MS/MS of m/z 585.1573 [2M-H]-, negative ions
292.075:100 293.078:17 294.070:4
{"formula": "C15H16ClNO3", "instrument": "Bruker timsTOF Pro 2", "collision_energy": "20 eV", "ccs": "234.1"}
